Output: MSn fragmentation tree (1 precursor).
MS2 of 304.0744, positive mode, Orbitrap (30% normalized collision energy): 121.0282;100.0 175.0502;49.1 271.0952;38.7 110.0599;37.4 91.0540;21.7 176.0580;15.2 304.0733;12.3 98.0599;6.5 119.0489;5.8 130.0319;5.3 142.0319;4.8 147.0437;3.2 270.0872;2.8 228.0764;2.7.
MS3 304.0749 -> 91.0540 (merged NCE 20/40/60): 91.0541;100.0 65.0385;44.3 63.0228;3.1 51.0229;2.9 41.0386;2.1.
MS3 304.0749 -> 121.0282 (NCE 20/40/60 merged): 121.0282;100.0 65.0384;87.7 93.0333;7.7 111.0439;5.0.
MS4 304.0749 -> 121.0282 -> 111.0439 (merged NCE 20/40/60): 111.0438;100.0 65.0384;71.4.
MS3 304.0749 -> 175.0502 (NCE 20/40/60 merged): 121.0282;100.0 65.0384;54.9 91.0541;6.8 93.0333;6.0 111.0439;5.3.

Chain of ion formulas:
C14H14N3O3S+ -(C7H9N3OS)-> C7H5O2+
C14H14N3O3S+ -(C5H7NOS)-> C9H7N2O2+
{"adduct": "[M+H]+", "formula": "C14H13N3O3S", "smiles": "C1(=O)NN=C(CSc2nc(C)c(C)o2)Oc2ccccc21"}
